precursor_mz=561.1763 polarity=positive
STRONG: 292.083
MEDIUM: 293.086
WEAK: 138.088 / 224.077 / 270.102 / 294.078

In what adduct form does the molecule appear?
[2M+Na]+
If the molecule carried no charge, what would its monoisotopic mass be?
269.0931
Determine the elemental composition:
C12H16ClN3O2
Instrument:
Bruker timsTOF Pro 2
Energy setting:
stepped 20/40/60 eV
Collision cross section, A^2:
221.7
